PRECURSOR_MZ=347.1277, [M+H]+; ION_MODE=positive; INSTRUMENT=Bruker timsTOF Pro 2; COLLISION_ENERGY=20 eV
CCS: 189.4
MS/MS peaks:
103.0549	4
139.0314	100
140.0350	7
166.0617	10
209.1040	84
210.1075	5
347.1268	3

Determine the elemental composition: C17H19ClN4O2. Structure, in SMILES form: CC(c1ccc(Cl)cc1)N1CCN(C(=O)c2ccc(=O)[nH]n2)CC1. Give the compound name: 6-{4-[1-(4-chlorophenyl)ethyl]piperazine-1-carbonyl}-2,3-dihydropyridazin-3-one.
